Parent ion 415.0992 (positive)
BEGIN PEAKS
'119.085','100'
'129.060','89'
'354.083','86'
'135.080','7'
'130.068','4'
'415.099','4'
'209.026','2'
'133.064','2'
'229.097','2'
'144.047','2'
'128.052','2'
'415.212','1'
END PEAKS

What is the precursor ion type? [M+H]+
Empirical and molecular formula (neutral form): C17H22N2O6S2
State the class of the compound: Benzene and substituted derivatives
Anyone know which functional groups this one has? amide, alcohol, sulfonamide, thioether, benzene ring, alkyne
Write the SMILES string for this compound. CC1(C)SCCN(S(=O)(=O)c2ccc(OCC#CCO)cc2)C1C(=O)NO
Molecule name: Apratastat
Which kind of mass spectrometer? Orbitrap ID-X
Collision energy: 15% (normalized)
